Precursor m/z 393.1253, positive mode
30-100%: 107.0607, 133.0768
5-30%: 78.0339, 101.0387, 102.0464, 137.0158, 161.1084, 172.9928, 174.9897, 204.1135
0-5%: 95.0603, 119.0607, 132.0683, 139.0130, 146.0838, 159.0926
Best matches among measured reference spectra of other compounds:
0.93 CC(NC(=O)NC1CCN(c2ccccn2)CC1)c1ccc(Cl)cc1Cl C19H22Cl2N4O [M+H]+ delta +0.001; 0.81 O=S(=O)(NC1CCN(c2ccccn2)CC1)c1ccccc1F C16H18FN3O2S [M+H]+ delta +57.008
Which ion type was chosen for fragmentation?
[M+H]+
Neutral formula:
C19H22Cl2N4O
Functional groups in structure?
urea; benzene ring; pyridine; piperidine; aryl chloride
Putative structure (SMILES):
C1CN(c2ccccn2)CCC1NC(=O)NC(C)c1ccc(Cl)c(Cl)c1
Substance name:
1-[1-(3,4-dichlorophenyl)ethyl]-3-[1-(pyridin-2-yl)piperidin-4-yl]urea
Instrument:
Bruker timsTOF Pro 2
CE:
60 eV
Collision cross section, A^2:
182.4
